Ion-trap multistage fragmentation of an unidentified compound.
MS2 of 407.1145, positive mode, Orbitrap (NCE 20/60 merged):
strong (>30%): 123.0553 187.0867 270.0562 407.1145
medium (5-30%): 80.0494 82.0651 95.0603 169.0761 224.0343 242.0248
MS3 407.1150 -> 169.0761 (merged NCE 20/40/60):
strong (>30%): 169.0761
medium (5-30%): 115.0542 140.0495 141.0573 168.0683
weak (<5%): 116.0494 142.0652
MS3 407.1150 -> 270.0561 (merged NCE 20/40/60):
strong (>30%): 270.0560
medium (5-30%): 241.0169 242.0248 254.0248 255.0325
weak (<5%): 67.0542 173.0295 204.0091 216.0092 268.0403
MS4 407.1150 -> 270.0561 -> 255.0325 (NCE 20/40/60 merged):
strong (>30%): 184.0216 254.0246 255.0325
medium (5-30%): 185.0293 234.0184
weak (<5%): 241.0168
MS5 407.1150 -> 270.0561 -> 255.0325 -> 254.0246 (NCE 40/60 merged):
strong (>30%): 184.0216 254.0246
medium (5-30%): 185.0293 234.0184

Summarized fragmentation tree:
C19H18F3N4OS+ -(C8H9F3N2OS)-> C11H9N2+
C19H18F3N4OS+ -(C6H7N3O)-> C13H11F3NS+ -(CH3)-> C12H8F3NS+ -(H)-> C12H7F3NS+
- What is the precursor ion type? [M+H]+
- What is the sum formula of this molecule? C19H17F3N4OS
- Report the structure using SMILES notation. c12cc(C(F)(F)F)ccc1sc(C1CCN(c3ccncc3C(N)=O)CC1)n2
